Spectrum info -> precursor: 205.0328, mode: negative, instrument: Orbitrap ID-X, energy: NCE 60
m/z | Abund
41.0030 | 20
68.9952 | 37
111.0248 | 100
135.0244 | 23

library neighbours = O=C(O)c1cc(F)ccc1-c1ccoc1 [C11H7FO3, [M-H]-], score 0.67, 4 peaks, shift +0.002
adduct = [M-H]-
neutral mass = 206.0402
candidate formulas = C11H10O2S (-0.4 ppm), C5H9F3O5 (-0.6 ppm), C9H4F2N4 (-1.6 ppm), C8H8F2O4 (+4.9 ppm); 5 CHNOPSFCl formulas within 5 ppm
formula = C11H10O2S
smiles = Cc1ccc2scc(CC(=O)O)c2c1
